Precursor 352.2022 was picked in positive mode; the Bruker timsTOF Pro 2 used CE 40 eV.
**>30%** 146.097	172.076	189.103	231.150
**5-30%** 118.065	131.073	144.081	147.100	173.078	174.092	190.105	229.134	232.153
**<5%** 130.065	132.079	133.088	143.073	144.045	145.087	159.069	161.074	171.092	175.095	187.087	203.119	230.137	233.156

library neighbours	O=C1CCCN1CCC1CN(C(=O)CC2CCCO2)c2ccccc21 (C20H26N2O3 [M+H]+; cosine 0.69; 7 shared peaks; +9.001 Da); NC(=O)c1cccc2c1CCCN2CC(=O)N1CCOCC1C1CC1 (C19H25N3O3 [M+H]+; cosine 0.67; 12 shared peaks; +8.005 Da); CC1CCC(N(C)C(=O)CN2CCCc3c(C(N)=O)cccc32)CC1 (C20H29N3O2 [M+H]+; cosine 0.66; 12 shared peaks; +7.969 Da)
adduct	[M+H]+
formula	C21H25N3O2
fragments	231.150 C14H19N2O+; 189.103 C11H13N2O+; 146.097 C10H12N+
groups	amide; aniline nitrogen; benzene ring
smiles	CC(C)NC(=O)c1cccc2c1CCCN2CC(=O)Nc1ccccc1
